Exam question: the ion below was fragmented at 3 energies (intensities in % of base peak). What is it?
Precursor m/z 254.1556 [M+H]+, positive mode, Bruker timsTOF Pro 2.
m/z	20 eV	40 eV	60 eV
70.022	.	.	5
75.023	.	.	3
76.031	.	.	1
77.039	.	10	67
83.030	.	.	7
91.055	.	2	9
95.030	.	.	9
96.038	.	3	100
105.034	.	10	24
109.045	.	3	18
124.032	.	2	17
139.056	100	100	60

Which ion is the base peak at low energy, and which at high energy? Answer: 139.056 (C8H8FO+) and 96.038 (C6H5F+), respectively.
1. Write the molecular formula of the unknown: C14H20FNO2
2. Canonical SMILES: C1CCC(NCc2ccc(OC)c(F)c2)C(O)C1
